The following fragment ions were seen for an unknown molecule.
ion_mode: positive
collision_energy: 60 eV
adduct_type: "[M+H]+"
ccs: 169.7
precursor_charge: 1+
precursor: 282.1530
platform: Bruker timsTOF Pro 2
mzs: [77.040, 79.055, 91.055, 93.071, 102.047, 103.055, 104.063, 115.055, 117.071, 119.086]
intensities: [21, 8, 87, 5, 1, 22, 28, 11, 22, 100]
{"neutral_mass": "281.1449", "formula": "C15H23NO2S", "smiles": "Cc1ccc(CN2CCCC(S(C)(=O)=O)C2)cc1C"}
